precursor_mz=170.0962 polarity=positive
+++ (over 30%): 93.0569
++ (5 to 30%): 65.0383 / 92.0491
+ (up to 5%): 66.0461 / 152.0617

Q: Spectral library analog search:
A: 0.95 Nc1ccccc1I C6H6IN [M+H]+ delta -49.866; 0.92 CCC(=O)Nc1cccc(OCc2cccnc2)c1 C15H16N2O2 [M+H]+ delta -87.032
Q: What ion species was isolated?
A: [M+H]+
Q: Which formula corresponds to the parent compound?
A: C12H11N
Q: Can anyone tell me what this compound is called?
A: Diphenylamine
Q: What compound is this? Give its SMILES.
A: c1ccc(Nc2ccccc2)cc1
Q: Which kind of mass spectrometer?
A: Orbitrap ID-X
Q: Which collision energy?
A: NCE 60%
